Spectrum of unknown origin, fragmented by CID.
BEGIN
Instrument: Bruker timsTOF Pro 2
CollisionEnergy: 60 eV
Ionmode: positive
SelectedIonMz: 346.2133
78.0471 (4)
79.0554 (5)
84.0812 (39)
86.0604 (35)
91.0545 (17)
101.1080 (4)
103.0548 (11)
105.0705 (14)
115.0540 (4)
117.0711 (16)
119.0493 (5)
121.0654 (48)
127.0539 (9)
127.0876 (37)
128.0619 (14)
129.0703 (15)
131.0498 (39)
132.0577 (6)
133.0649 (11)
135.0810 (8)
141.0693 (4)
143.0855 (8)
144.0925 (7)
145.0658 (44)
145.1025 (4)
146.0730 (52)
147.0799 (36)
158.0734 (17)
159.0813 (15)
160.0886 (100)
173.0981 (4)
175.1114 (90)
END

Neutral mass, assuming [M+H]+: 346.2133 - 1.0073 = 345.2060 Da.
Got 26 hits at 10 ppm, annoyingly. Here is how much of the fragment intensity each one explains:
C19H27N3O3 +2.3 ppm, 100%
C17H24FN7 -4.9 ppm, 94%
C12H24FN9O2 +6.7 ppm, 81%
C14H25F2N7O -8.2 ppm, 85%
C24H27NO -9.4 ppm, 94%
The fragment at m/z 127.0876 argues against C17H24FN7, since only C19H27N3O3 gives a fit, namely C6H11N2O+.
Of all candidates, C19H27N3O3 explains the product ions best (+2.3 ppm, RDBE 8).
Formulas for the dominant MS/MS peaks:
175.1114 C12H15O+, loss of C7H13N3O2
160.0886 C9H10N3+, loss of C10H18O3
147.0799 C10H11O+, loss of C9H17N3O2
146.0730 C8H8N3+, loss of C11H20O3
145.0658 C10H9O+, loss of C9H19N3O2
131.0498 C9H7O+, loss of C10H21N3O2
127.0876 C6H11N2O+, loss of C13H17NO2
121.0654 C8H9O+, loss of C11H19N3O2
84.0812 C5H10N+, loss of C14H18N2O3
Solution: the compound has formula C19H27N3O3 and SMILES COc1ccc2c(c1)CCCC2CNC(=O)N1CCCNC(=O)C1C.
